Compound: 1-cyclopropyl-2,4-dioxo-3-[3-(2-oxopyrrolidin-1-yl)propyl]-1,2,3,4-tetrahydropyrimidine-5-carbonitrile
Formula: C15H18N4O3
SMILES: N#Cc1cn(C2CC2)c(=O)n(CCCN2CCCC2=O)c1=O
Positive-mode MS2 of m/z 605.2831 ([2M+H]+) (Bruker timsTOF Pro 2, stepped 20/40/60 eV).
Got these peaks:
high at m/z 303.146 [C15H19N4O3+].
mid at m/z 218.093 [C11H12N3O2+] / 126.092 [C7H12NO+] / 98.061 [C5H8NO+].
